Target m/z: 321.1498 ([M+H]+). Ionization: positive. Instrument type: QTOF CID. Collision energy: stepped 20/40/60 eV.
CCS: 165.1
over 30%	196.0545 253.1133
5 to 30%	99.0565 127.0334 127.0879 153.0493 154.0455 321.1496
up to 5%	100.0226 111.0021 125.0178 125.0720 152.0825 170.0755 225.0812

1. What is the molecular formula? C14H20N6OS
2. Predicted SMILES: C(=O)(NCCCn1ccnc1)N1CCN(c2nccs2)CC1
